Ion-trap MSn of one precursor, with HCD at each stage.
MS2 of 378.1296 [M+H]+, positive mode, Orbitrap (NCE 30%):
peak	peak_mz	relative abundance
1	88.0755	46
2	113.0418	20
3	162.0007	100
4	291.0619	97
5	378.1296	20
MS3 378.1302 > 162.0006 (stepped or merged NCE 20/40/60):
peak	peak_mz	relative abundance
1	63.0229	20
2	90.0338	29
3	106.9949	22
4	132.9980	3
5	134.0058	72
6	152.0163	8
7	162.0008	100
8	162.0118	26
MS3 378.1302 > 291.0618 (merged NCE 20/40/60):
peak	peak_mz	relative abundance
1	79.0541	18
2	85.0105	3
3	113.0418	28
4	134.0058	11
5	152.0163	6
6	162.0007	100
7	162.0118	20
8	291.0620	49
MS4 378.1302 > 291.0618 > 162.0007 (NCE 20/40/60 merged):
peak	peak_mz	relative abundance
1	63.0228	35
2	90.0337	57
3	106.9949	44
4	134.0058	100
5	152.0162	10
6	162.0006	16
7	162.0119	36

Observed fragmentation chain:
C18H24N3O2S2+ -(C10H20N2OS)-> C8H4NOS+
C18H24N3O2S2+ -(C4H9NO)-> C14H15N2OS2+ -(C6H11NS)-> C8H4NOS+
Identify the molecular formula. C18H23N3O2S2. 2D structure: O=C(NCC1(N2CCOCC2)CCSCC1)c1ccc2ncsc2c1.
